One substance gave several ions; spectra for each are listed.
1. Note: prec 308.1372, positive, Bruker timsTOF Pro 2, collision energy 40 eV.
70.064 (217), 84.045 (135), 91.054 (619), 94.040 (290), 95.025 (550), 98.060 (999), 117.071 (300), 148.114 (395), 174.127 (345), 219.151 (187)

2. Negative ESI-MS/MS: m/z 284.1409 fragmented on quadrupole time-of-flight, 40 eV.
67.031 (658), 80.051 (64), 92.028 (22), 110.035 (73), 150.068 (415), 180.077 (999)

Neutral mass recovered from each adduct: 285.1480 from 308.1372 as [M+Na]+; 285.1482 from 284.1409 as [M-H]-.
Formula	C16H19N3O2
Fragments	from the [M-H]- precursor, 180.077 C8H10N3O2-, 150.068 C7H8N3O-, 110.035 C4H4N3O-, 80.051 C5H6N-, 67.031 C3H3N2-
Smiles	O=C(c1cc[nH]n1)N(CCc1ccccc1)C1CCOC1
